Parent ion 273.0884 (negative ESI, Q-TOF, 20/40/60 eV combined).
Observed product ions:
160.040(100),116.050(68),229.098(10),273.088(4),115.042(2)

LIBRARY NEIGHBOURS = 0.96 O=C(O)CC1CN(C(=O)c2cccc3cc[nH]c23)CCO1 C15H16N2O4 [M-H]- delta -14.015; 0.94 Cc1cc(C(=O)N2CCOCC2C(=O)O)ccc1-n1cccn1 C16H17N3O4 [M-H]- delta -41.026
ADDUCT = [M-H]-
FORMULA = C14H14N2O4
FRAGMENTS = 229.098 C13H13N2O2-, 160.040 C9H6NO2-, 116.050 C8H6N-
SMILES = OC(=O)C1COCCN1C(=O)c1cccc(CC#N)c1
